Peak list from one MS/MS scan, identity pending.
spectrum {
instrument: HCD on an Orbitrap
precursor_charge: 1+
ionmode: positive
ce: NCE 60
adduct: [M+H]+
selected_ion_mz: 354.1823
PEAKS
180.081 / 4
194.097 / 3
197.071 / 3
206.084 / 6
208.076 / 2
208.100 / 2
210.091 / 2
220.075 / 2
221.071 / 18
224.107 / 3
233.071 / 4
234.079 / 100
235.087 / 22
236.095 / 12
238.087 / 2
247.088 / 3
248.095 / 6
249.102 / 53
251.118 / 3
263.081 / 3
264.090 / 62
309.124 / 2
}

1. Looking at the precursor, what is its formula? C20H24N3O3+
2. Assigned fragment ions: 264.090 C16H12N2O2+; 249.102 C16H13N2O+; 236.095 C15H12N2O+; 235.087 C15H11N2O+; 234.079 C15H10N2O+
3. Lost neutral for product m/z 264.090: C4H12NO
4. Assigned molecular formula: C20H23N3O3
5. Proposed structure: COc1cc(-c2cn(C)c(=O)c3cnccc23)cc(OC)c1CN(C)C
